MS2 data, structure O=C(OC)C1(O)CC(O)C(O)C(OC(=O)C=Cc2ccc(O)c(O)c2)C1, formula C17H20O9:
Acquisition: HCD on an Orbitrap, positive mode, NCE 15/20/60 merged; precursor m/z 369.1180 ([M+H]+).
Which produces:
163.0388 100 C9H7O3+
145.0283 14 C9H5O2+
135.0439 26 C8H7O2+
117.0333 12 C8H5O+
107.0490 3 C7H7O+
89.0383 11 C7H5+
